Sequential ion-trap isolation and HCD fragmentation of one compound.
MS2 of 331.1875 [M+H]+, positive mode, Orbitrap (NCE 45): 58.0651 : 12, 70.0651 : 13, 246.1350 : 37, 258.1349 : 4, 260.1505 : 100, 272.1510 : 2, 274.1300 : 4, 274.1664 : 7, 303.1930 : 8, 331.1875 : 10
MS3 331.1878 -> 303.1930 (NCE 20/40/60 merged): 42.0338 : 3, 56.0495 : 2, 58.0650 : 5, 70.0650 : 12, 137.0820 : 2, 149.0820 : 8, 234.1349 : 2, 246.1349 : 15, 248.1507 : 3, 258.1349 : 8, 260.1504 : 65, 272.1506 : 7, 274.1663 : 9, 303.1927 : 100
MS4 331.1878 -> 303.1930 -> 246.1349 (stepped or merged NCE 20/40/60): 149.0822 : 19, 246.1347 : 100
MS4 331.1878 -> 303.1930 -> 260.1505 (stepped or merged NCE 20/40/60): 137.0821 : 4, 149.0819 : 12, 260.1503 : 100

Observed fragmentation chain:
C16H23N6O2+ -(CO)-> C15H23N6O+ -(C3H7N)-> C12H16N5O+
C16H23N6O2+ -(CO)-> C15H23N6O+ -(C2H5N)-> C13H18N5O+
- What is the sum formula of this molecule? C16H22N6O2
- SMILES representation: C1C(=O)NCC12CCN(c1cc(N3CCN(C)C(=O)C3)ncn1)C2
